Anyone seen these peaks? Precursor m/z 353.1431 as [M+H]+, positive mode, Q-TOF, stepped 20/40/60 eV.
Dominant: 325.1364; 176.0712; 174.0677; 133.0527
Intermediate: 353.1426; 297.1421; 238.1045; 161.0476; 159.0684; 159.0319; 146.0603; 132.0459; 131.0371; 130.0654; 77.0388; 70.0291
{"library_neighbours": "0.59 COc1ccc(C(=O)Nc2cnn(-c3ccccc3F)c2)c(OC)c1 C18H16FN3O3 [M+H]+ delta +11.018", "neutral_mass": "352.1347", "formula": "C16H18F2N4O3", "fragments": "132.0459 C5H7FNO2+, 77.0388 C6H5+, 70.0291 C3H4NO+", "smiles": "n1nc(C(=O)N2CCOCC2CC(F)F)cn1-c1cccc(OC)c1"}
